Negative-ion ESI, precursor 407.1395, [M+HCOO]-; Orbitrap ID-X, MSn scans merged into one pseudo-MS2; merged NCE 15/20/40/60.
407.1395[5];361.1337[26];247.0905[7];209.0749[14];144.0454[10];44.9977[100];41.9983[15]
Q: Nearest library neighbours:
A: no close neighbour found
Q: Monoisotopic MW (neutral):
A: 362.1413
Q: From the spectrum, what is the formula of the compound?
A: C17H22N4O3S
Q: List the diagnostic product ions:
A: 41.9983 = cyanate
Q: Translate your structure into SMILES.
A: CSCc1cccc(CNC(=O)NC2CCOC2c2nc(C)no2)c1
